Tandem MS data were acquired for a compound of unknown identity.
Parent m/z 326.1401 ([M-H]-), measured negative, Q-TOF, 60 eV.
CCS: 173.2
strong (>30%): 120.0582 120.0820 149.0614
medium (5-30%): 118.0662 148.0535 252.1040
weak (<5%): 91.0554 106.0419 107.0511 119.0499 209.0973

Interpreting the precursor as [M-H]- gives M = 326.1401 + 1.0073, i.e. 327.1474 Da.
Candidate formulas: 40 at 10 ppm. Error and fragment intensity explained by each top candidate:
C19H21NO4 +1.0 ppm, 100%
C12H21N7O2S -1.1 ppm, 100%
C15H17N7O2 +9.2 ppm, 100%
Fragment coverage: C19H21NO4 equals C15H17N7O2. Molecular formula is C19H21NO4 (+1.0 ppm, RDBE 10).
Sub-formulas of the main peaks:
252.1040 C16H14NO2-, loss of C3H6O2
149.0614 C9H9O2-, loss of C10H11NO2
148.0535 C9H8O2-, loss of C10H12NO2
120.0820 C8H10N-, loss of C11H10O4
120.0582 C8H8O-, loss of C11H12NO3
118.0662 C8H8N-, loss of C11H12O4
91.0554 C7H7-, loss of C12H13NO4
Putative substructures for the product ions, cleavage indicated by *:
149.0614 *Oc1c(C)cc(C(*)=O)cc1C
148.0535 *Oc1c(C)cc(C(*)=O)cc1C
120.0820 *N(C)c1ccc(C)cc1
120.0582 *Oc1c(C)cc(*)cc1C
Verdict: 2-{2,6-dimethyl-4-[methyl(4-methylphenyl)carbamoyl]phenoxy}acetic acid, formula C19H21NO4, SMILES Cc1ccc(N(C)C(=O)c2cc(C)c(OCC(=O)O)c(C)c2)cc1.
